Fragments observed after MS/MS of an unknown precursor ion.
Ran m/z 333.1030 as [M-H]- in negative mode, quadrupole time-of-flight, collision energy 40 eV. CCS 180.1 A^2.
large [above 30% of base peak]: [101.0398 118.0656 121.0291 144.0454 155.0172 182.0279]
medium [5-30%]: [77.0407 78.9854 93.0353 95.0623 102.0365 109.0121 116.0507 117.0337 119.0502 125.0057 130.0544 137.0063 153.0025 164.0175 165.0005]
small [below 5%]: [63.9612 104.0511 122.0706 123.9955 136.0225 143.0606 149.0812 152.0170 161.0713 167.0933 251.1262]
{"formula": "C15H18N4O3S", "smiles": "Cc1c(CNC(=O)NC2CS(=O)(=O)c3ccccc32)cnn1C"}
